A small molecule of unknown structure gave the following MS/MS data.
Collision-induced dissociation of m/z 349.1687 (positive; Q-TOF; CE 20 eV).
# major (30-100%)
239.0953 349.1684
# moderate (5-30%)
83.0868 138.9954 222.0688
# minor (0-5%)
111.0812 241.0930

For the [M+H]+ case the neutral comes to 349.1687 - 1.0073 = 348.1614 Da.
Candidates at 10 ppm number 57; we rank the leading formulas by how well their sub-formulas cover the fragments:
C14H22F2N4O4 +1.5 ppm, 100%
C17H24N4O2S -1.6 ppm, 100%
C12H24F4N4OS +2.1 ppm, 100%
C10H21FN10OS +2.8 ppm, 100%
C19H25ClN2O2 +2.8 ppm, 99%
Equal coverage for C19H25ClN2O2 and C14H22F2N4O4 in the MS/MS; the formula we report is C19H25ClN2O2 (+2.8 ppm, RDBE 8).
Interpreting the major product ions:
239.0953 C12H16ClN2O+, loss of C7H10O
222.0688 C12H13ClNO+, loss of C7H13NO
138.9954 C7H4ClO+, loss of C12H22N2O
83.0868 C6H11+, loss of C13H15ClN2O2
Likely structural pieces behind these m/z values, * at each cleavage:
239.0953 *NC1CCN(C(=O)c2ccccc2Cl)CC1
222.0688 *C1CCN(C(=O)c2ccccc2Cl)CC1
138.9954 *C(=O)c1ccccc1Cl
83.0868 *C1CCCCC1
So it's O=C(NC1CCN(C(=O)c2ccccc2Cl)CC1)C1CCCCC1, which fits C19H25ClN2O2.
